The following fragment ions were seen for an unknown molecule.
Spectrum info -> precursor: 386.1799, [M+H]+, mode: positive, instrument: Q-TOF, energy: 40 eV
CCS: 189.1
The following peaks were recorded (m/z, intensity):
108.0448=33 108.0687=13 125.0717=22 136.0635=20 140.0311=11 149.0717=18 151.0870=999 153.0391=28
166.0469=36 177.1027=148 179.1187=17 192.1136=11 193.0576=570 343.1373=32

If [M+H]+ is correct, the neutral compound is 386.1799 - 1.0073 = 385.1726 Da.
Elemental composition C20H21F2N5O (+3.1 ppm, RDBE 12), picked from 74 formulas within 10 ppm.
Consistent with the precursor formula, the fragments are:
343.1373 C18H17F2N4O+, loss of C2H5N
193.0576 C10H7F2N2+, loss of C10H15N3O
177.1027 C10H13N2O+, loss of C10H9F2N3
151.0870 C8H11N2O+, loss of C12H11F2N3
108.0448 C6H6NO+, loss of C14H16F2N4
Annotation: COc1ccnc(N2CCN(Cc3ccn(-c4ccc(F)cc4F)n3)CC2)c1, C20H21F2N5O
